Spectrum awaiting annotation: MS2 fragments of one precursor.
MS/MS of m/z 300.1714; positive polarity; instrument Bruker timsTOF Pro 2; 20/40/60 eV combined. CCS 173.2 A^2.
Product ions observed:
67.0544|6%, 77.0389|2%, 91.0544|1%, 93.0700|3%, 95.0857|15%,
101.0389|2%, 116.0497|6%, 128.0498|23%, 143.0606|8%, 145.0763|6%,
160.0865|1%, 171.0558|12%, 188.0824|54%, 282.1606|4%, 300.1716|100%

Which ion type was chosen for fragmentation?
[M+H]+
Mass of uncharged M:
299.1634
Elemental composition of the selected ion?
C17H22N3O2+
What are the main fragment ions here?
282.1606 C17H20N3O+, 188.0824 C10H10N3O+, 171.0558 C10H7N2O+, 145.0763 C9H9N2+, 143.0606 C9H7N2+, 128.0498 C9H6N+, 95.0857 C7H11+, 67.0544 C5H7+
Formula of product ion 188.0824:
C10H10N3O+
What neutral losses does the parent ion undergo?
H2O (water) to 282.1606
Formula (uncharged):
C17H21N3O2
How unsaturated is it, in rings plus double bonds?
9
Predicted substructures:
amide; alcohol; aniline nitrogen; benzene ring; pyridine
Give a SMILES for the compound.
CC1(CO)CCCC1Nc1cc(C(N)=O)c2ccccc2n1
